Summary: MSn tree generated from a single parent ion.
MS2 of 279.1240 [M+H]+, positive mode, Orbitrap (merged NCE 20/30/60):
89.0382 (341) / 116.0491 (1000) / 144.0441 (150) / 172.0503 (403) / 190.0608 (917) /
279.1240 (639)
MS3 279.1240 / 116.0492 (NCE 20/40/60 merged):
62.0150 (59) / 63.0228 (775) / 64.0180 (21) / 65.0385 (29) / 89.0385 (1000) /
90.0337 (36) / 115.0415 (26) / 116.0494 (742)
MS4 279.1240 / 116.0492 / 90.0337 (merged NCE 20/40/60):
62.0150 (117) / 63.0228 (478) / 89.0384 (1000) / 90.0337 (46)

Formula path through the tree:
C16H15N4O+, minus C8H9N3O gives C8H6N+, minus C2H2 gives C6H4N+
Deduce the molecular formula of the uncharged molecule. C16H14N4O. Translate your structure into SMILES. O=C(NCc1ccccc1)c1cc(-c2ccncc2)n[nH]1.
